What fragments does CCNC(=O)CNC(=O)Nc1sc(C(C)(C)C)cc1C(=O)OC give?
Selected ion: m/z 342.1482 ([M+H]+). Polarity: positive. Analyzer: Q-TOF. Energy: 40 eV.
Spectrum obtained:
- Tall: 208.044 / 182.064
- Medium: 237.070 / 129.067
- Short: 103.088 / 240.071
